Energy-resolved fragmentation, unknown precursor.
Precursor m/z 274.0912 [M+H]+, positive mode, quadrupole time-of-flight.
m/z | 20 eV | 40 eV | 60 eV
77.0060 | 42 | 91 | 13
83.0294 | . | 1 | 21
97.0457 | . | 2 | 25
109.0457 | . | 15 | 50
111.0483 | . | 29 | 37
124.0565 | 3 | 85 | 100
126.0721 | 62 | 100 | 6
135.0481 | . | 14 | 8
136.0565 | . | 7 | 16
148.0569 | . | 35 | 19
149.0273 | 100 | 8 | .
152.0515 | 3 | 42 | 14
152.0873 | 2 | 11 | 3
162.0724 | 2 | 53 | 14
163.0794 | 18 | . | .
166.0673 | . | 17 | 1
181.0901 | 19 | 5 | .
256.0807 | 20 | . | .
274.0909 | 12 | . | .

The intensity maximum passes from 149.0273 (C5H9O3S+) at low energy to 124.0565 (C7H7FN+) at high energy.
Assigned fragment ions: 256.0807 C12H15FNO2S+, 166.0673 C9H9FNO+, 162.0724 C10H9FN+, 152.0873 C9H11FN+, 152.0515 C8H7FNO+, 149.0273 C5H9O3S+, 148.0569 C9H7FN+, 136.0565 C8H7FN+. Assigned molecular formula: C12H16FNO3S. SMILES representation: CCS(=O)(=O)C(C)C(=O)Nc1cc(F)ccc1C.
